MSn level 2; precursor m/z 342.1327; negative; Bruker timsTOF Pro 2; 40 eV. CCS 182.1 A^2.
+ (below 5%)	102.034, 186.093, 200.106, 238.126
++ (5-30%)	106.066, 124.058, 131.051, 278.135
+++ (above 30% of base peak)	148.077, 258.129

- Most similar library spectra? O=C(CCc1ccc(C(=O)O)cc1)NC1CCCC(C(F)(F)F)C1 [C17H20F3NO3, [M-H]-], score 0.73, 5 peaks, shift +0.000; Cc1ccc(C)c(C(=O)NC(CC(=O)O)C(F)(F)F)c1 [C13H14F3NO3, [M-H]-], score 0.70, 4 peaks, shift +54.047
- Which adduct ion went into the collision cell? [M-H]-
- Which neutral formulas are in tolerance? C17H20F3NO3 (+1.3 ppm), C14H21F4NO4 (-2.0 ppm), C10H23F2N7S2 (-7.2 ppm), C12H18F5N5O (-9.3 ppm); 55 CHNOPSFCl formulas within 10 ppm
- Molecular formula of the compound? C17H20F3NO3
- What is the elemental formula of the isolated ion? C17H19F3NO3-
- Label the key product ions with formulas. 278.135 C16H18F2NO-, 258.129 C16H17FNO-, 148.077 C9H10NO-, 131.051 C9H7O-, 106.066 C7H8N-
- What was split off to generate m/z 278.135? CHFO2
- Functional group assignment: carboxylic acid, amide, benzene ring, trifluoromethyl
- Which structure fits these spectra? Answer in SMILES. O=C(CCc1ccc(C(=O)O)cc1)NC1CCC(C(F)(F)F)CC1
